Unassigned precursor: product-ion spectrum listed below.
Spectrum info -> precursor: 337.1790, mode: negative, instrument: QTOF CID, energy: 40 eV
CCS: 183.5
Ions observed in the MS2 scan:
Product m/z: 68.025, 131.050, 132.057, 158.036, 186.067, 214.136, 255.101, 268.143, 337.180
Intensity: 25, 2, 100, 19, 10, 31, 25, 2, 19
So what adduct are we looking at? [M-H]-. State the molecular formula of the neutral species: C18H22N6O. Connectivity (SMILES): CC(C(=O)Nc1nc2ccccc2n1C1CCCCC1)n1cncn1. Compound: N-(1-cyclohexyl-1H-1,3-benzodiazol-2-yl)-2-(1H-1,2,4-triazol-1-yl)propanamide.
